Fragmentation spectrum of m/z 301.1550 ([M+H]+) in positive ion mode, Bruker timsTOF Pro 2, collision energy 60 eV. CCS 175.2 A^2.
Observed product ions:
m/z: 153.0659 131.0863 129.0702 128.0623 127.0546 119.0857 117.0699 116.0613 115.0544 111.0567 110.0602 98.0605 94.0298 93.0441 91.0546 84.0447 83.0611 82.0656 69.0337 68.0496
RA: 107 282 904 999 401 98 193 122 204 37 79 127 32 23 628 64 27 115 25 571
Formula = C17H20N2O3
Smiles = c12ccccc1CCC(O)(C(=O)NCc1c(C)noc1C)C2
Name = N-[(3,5-dimethyl-1,2-oxazol-4-yl)methyl]-2-hydroxy-1,2,3,4-tetrahydronaphthalene-2-carboxamide
